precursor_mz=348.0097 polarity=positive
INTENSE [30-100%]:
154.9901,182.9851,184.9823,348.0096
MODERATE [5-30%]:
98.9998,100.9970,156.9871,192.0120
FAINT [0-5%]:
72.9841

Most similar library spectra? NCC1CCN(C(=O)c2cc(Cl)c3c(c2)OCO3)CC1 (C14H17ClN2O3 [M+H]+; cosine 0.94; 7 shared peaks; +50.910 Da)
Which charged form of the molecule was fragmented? [M+H-NH3]+
Formula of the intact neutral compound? C16H13ClN2O4S
Which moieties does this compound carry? amide, benzene ring, thiophene, aryl chloride
Q: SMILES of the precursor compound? NC(=O)c1c(NC(=O)c2cc(Cl)c3c(c2)OCO3)sc2c1CCC2
Instrument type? Bruker timsTOF Pro 2
Energy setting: 20/40/60 eV combined
Collision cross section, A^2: 176.8
